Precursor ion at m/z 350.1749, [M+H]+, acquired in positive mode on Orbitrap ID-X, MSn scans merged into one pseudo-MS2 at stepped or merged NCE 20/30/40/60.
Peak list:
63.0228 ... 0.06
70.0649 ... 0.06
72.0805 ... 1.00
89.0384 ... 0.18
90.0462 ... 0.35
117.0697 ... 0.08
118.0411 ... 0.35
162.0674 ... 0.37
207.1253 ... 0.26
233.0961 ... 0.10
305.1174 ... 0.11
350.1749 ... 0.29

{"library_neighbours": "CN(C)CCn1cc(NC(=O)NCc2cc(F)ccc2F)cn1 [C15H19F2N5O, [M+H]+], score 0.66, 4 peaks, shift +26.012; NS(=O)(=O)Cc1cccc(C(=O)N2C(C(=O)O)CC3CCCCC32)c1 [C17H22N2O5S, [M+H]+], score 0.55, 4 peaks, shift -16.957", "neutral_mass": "349.1678", "candidate_formulas": "C22H23NO3 (-0.5 ppm), C12H21F2N7O3 (+0.7 ppm), C15H23N7OS (-2.5 ppm); 23 CHNOPSFCl formulas within 5 ppm", "formula": "C22H23NO3", "fragments": "305.1174 C20H17O3+, 233.0961 C17H13O+, 207.1253 C12H17NO2+, 162.0674 C10H10O2+, 118.0411 C8H6O+, 90.0462 C7H6+, 89.0384 C7H5+, 72.0805 C4H10N+", "smiles": "CN(C)CCOC(=O)c1ccc(COc2cccc3ccccc23)cc1"}
